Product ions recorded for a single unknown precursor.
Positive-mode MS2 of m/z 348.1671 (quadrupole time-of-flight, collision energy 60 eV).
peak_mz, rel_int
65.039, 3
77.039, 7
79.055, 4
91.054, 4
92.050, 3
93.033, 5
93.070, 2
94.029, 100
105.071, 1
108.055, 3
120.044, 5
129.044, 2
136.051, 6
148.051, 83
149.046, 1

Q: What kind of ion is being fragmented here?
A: [M+H]+
Q: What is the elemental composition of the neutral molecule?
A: C16H21N5O4
Q: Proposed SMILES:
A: O=C(NCc1nc(-c2ccco2)n[nH]1)NC1CC(O)C12CCOCC2
